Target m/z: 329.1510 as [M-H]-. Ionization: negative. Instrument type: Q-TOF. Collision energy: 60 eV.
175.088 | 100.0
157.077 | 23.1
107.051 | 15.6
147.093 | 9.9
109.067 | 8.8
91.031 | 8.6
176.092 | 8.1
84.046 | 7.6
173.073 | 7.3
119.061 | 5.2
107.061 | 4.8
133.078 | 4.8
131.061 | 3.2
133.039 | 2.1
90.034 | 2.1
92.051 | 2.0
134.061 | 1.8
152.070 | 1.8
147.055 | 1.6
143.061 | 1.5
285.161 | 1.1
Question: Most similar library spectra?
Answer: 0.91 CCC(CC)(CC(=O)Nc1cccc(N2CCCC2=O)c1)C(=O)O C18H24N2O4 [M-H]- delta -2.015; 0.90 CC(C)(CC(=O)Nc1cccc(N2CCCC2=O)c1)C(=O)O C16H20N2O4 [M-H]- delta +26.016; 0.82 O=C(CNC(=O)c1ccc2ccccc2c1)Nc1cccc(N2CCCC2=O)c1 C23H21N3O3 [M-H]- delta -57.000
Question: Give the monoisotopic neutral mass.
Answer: 330.1580
Question: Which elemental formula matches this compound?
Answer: C18H22N2O4
Question: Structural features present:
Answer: carboxylic acid, amide, lactam, benzene ring
Question: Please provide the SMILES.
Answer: O=C(CC1(C(=O)O)CCCC1)Nc1cccc(N2CCCC2=O)c1
Question: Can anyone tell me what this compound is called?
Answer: 1-({[3-(2-oxopyrrolidin-1-yl)phenyl]carbamoyl}methyl)cyclopentane-1-carboxylic acid
